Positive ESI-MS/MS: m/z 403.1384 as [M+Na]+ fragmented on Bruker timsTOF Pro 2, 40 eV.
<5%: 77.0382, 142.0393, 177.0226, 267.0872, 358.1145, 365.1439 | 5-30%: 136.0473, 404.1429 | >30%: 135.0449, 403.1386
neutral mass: 380.1485
precursor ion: C20H20N4NaO4+
fragments: 135.0449 C8H7O2+
formula: C20H20N4O4
groups: amide, benzene ring, pyridine
smiles: CCN(Cc1ccc2c(c1)OCO2)C(=O)CCc1nc(-c2ccccn2)no1
